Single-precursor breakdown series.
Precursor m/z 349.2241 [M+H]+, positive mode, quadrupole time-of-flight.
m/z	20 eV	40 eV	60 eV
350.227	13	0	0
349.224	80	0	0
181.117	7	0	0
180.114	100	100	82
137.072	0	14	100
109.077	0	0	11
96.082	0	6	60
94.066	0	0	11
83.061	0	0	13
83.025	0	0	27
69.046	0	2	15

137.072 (C7H9N2O+) becomes the base peak at high energy, while 180.114 (C9H14N3O+) holds that role at low energy.
Assign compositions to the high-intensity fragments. 180.114 C9H14N3O+, 137.072 C7H9N2O+, 109.077 C6H9N2+, 96.082 C6H10N+, 94.066 C6H8N+, 83.061 C4H7N2+, 83.025 C3H3N2O+, 69.046 C3H5N2+
Neutral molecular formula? C18H28N4O3
Enter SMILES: Cc1noc(C2CCN(CC(=O)N3CCOC4CCCCC43)CC2)n1
What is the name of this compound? 2-[4-(3-methyl-1,2,4-oxadiazol-5-yl)piperidin-1-yl]-1-(octahydro-2H-1,4-benzoxazin-4-yl)ethan-1-one
